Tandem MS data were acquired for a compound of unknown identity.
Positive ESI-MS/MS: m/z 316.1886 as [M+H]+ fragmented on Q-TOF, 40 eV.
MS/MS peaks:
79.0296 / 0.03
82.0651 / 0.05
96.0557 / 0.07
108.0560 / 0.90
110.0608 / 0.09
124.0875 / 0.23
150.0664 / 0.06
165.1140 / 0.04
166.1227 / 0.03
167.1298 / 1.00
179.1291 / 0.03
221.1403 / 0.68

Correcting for [M+H]+, the parent compound comes out at 316.1886 - 1.0073 = 315.1813 Da.
Accurate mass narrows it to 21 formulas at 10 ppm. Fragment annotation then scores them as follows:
C15H21N7O +1.8 ppm, 100%
C12H22FN7O2 -1.8 ppm, 100%
C13H26N5O2P -3.5 ppm, 100%
C19H25NO3 -6.7 ppm, 99%
C12H25N7OS -8.9 ppm, 100%
Candidate C15H21N7O preferred (+1.8 ppm, RDBE 9); candidates such as C12H22FN7O2 achieve the same coverage only with more heteroatom kinds.
Explained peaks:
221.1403 C11H17N4O+, loss of C4H5N3
167.1298 C8H15N4+, loss of C7H7N3O
124.0875 C6H10N3+, loss of C9H12N4O
110.0608 C6H8NO+, loss of C9H14N6
108.0560 C5H6N3+, loss of C10H16N4O
Cleaved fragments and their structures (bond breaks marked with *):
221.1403 *CCC(=O)N1CCn2c(nnc2C(C)C)C1
167.1298 *N1CCn2c(nnc2C(C)C)C1
124.0875 *CCNc1ncccn1
108.0560 *CNc1ncccn1
The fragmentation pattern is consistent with CC(C)c1nnc2n1CCN(C(=O)CCNc1ncccn1)C2, formula C15H21N7O.
